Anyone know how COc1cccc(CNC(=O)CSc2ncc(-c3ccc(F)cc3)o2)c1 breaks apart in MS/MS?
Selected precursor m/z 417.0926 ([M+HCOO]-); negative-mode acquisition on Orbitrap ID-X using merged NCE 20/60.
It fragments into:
(44.998, 100) (160.040, 39)[C9H6NO2-] (371.086, 20)[C19H16FN2O3S-]
